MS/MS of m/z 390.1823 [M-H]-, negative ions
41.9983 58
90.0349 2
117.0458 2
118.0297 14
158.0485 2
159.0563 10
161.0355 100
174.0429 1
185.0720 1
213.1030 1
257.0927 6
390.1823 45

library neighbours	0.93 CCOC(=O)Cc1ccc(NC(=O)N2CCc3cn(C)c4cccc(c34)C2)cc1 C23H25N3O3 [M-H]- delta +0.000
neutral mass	391.1896
candidate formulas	C23H25N3O3 (0.0 ppm), C21H27F2N3S (+0.5 ppm), C17H30ClF4NO2 (-1.4 ppm), C11H28F2N7O4P (-3.2 ppm), C16H22FN9O2 (+3.9 ppm); 37 CHNOPSFCl formulas within 5 ppm
formula	C23H25N3O3
fragments	257.0927 C14H13N2O3-; 161.0355 C8H5N2O2-; 159.0563 C9H7N2O-; 41.9983 CNO-
diagnostic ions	41.9983 = cyanate
smiles	O=C(CCCCCn1c(=O)[nH]c2ccccc2c1=O)N1CCc2ccccc2C1
instrument	Orbitrap ID-X, MSn scans merged into one pseudo-MS2
collision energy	stepped or merged NCE 20/40/60
